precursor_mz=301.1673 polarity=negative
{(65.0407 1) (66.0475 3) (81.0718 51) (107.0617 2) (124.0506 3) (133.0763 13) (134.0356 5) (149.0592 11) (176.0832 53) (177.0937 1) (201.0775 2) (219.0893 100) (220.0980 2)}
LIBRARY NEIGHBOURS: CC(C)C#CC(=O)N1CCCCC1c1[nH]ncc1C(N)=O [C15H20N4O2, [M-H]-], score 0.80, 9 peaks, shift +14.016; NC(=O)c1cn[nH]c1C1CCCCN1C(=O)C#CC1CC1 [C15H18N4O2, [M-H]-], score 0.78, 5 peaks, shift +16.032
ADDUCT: [M-H]-
FORMULA: C16H22N4O2
FRAGMENTS: 219.0893 C10H11N4O2-; 176.0832 C9H10N3O-; 81.0718 C6H9-
SMILES: CC(C)(C)C#CC(=O)N1CCCCC1c1[nH]ncc1C(N)=O
INSTRUMENT: Bruker timsTOF Pro 2
COLLISION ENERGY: 40 eV
CCS: 177.1
